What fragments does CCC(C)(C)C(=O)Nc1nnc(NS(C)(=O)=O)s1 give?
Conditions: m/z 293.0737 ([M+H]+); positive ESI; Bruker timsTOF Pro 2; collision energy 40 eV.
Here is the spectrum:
mzs <- c(71.0861, 73.9942, 116.0155, 117.0241, 195.0003, 293.0751)
intensities <- c(0.71, 0.05, 1.00, 0.13, 0.11, 0.02)
